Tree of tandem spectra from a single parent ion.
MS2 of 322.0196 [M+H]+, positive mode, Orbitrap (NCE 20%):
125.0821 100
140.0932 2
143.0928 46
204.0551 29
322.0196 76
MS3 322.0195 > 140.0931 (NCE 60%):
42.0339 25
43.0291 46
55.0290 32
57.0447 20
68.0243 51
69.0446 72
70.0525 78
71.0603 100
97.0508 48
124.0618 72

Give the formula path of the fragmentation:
C9H13ClN5O2S2+ -(C4H3ClO2S2)-> C5H10N5+
Question: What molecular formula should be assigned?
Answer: C9H12ClN5O2S2
Question: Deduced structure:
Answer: CN(C)c1n[nH]c(CNS(=O)(=O)c2sccc2Cl)n1
